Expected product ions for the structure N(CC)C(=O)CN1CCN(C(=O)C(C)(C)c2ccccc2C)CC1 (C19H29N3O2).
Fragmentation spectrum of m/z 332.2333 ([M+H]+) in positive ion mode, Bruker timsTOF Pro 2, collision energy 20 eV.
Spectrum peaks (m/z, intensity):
over 30% | 133.101 [C10H13+] 172.145 [C8H18N3O+] 332.233 [C19H30N3O2+]
5 to 30% | 99.092 [C5H11N2+] 259.180 [C16H23N2O+]
up to 5% | 105.070 204.139 [C13H18NO+]
Ion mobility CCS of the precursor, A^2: 186.3
